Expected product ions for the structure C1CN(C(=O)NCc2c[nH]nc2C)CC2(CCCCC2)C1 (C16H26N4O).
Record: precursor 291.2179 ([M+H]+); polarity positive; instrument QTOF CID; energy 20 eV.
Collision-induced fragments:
83.061   32% (C4H7N2+); 95.061   4% (C5H7N2+); 152.144   14% (C10H18N+); 180.139   85% (C11H18NO+); 197.166   6% (C11H21N2O+); 209.166   100% (C12H21N2O+); 291.219   6% (C16H27N4O+)
